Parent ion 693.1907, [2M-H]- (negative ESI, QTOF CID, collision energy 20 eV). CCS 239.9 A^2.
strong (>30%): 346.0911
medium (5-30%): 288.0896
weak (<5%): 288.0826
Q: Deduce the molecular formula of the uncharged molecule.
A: C15H16F3NO5
